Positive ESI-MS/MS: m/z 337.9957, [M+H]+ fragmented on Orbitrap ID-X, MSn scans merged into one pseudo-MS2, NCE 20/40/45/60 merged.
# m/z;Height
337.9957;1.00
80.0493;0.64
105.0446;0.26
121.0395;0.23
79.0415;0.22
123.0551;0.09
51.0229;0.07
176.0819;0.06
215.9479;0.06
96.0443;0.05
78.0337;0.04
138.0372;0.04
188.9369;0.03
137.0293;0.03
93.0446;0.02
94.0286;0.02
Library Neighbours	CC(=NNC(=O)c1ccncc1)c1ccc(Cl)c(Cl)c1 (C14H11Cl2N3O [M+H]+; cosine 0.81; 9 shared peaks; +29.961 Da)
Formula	C13H12BrN3OS
Fragments	121.0395 C6H5N2O+; 105.0446 C6H5N2+; 80.0493 C5H6N+
Smiles	CCC(=NNC(=O)c1cccnc1)c1ccc(Br)s1
